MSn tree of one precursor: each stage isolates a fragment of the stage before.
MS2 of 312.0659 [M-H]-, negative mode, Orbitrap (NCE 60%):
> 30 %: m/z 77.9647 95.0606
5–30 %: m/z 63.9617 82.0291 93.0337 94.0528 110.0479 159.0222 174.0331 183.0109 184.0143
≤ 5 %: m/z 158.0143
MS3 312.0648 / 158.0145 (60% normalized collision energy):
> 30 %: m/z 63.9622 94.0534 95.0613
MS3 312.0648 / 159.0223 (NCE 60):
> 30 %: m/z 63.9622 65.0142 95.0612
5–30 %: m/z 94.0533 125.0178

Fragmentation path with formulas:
C12H14N3O5S-, minus C7H8NO3 gives C5H6N2O2S-
C12H14N3O5S-, minus C7H7NO3 gives C5H7N2O2S-
1. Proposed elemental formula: C12H15N3O5S
2. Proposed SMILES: Cc1n[nH]c(C)c1S(=O)(=O)NCc1cc(C(=O)O)c(C)o1
